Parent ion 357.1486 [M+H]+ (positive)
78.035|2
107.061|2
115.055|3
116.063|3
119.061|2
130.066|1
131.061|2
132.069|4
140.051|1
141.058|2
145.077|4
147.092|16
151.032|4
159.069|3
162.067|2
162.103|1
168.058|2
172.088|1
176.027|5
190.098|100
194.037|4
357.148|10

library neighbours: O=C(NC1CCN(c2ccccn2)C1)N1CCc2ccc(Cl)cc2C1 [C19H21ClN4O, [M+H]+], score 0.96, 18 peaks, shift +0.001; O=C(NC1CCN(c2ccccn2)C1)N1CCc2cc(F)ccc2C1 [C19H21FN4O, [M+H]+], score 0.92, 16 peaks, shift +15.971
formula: C19H21ClN4O
groups: urea, benzene ring, pyridine, pyrrolidine, aryl chloride
smiles: O=C(NC1CCN(c2ccccn2)C1)N1CCc2c(Cl)cccc2C1
instrument: Bruker timsTOF Pro 2
collision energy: 20/40/60 eV combined
ccs: 181.3
